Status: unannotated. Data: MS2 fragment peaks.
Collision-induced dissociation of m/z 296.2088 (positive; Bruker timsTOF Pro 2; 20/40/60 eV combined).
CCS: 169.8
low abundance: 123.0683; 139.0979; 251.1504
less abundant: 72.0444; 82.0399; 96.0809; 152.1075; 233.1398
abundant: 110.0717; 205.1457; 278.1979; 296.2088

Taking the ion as [M+H]+, the neutral mass is 296.2088 - 1.0073 = 295.2015 Da.
Candidate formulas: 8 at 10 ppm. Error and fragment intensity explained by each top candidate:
C11H26FN5O3 -1.5 ppm, 46%
C14H25N5O2 +2.4 ppm, 97%
C12H30N3O3P -3.2 ppm, 51%
C13H30ClN3O2 -3.8 ppm, 45%
The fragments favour C14H25N5O2 (+2.4 ppm; RDBE 5).
Can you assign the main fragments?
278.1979 C14H24N5O+, loss of water (H2O)
233.1398 C12H17N4O+, loss of C2H9NO
205.1457 C11H17N4+, loss of C3H9NO2
152.1075 C9H14NO+, loss of C5H12N4O
110.0717 C5H8N3+, loss of C9H18N2O2
96.0809 C6H10N+, loss of C8H16N4O2
82.0399 C3H4N3+, loss of C11H22N2O2
Give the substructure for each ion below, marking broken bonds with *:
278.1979 *C1(CC(=O)N(C)C)CCCN(Cc2cnn(CC)n2)C1
233.1398 *C(=O)CC1(*)CCCN(Cc2cnn(CC)n2)C1
205.1457 *CC1(*)CCCN(Cc2cnn(CC)n2)C1
110.0717 *Cc1cnn(CC)n1
Best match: CCn1ncc(CN2CCCC(O)(CC(=O)N(C)C)C2)n1 [C14H25N5O2]
